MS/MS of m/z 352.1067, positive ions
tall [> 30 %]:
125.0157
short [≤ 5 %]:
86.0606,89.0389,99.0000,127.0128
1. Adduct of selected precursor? [M+H]+
2. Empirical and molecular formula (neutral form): C16H18ClN3O4
3. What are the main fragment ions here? 125.0157 C7H6Cl+; 89.0389 C7H5+
4. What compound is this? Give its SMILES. C1C(O)CC(c2nc(C)no2)N1C(=O)COCc1ccccc1Cl
5. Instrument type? Bruker timsTOF Pro 2
6. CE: 40 eV
7. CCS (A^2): 177.3
